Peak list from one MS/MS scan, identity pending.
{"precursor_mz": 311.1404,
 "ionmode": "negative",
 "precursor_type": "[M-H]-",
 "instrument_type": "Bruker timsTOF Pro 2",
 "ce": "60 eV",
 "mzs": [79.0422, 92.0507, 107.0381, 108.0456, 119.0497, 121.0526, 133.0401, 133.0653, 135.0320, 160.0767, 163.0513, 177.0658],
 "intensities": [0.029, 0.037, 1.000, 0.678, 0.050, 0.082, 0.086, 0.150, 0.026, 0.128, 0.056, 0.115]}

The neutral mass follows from [M-H]- as 311.1404 + 1.0073 = 312.1477 Da.
37 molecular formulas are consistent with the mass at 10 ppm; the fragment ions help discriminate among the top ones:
C18H20N2O3 +0.9 ppm, 100%
C11H20N8OS -1.3 ppm, 100%
C15H21FN2O4 -2.8 ppm, 100%
C13H21ClN6O +3.7 ppm, 100%
C12H21N6O2P +4.2 ppm, 100%
Coverage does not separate C18H20N2O3 from C11H20N8OS; the formula is C18H20N2O3 (+0.9 ppm, RDBE 10).
Taking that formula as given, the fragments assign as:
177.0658 C9H9N2O2-, loss of C9H10O
163.0513 C8H7N2O2-, loss of C10H12O
160.0767 C10H10NO-, loss of C8H9NO2
133.0653 C9H9O-, loss of C9H10N2O2
133.0401 C7H5N2O-, loss of C11H14O2
121.0526 C7H7NO-, loss of C11H12NO2
119.0497 C8H7O-, loss of C10H12N2O2
108.0456 C6H6NO-, loss of C12H13NO2
107.0381 C6H5NO-, loss of C12H14NO2
Fragment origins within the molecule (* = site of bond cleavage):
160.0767 *Oc1ccccc1C1CCN(*)C1
121.0526 *C(=O)c1cncc(C)c1*
119.0497 *C(*)c1ccccc1OC
108.0456 *c1cncc(C)c1O
In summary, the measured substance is COc1ccccc1C1CCN(C(=O)c2cncc(C)c2O)C1, of composition C18H20N2O3.
